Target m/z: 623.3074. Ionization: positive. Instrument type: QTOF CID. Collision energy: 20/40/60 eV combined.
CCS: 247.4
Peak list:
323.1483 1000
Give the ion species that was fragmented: [2M+Na]+
Which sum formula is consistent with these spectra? C16H20N4O2
Major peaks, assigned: 323.1483 C16H20N4NaO2+
